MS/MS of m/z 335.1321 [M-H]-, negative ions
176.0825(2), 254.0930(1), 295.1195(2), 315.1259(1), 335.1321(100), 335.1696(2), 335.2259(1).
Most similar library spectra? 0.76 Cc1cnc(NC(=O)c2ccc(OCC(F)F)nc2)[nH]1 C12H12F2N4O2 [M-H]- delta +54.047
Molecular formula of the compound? C16H18F2N4O2
What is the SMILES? O=C(Nc1cc(C2CCCC2)[nH]n1)c1ccc(OCC(F)F)nc1
Annotated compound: N-(5-cyclopentyl-1H-pyrazol-3-yl)-6-(2,2-difluoroethoxy)pyridine-3-carboxamide
Which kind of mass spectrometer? Orbitrap ID-X
Energy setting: NCE 20%
